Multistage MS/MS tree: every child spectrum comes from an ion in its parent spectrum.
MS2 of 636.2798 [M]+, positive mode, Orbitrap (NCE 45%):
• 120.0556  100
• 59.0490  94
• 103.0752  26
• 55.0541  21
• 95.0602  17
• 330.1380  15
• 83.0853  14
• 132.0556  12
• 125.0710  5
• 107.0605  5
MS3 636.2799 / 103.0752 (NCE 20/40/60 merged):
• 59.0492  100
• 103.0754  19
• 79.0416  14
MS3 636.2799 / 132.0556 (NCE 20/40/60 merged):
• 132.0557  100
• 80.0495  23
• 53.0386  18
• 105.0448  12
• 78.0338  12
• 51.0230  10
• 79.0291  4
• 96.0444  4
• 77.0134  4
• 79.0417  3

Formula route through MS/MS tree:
C30H43ClN5O8+, minus C25H32ClN5O6 gives C5H11O2+
C30H43ClN5O8+, minus C23H37ClN2O8 gives C7H6N3+
1. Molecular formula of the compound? C30H43ClN5O8+
2. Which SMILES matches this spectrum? COCCOCCOCCOCCOC(=O)OC[n+]1ccc(NC(=NCCCCCCOc2ccc(Cl)cc2)NC#N)cc1
3. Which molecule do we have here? Teglarinad
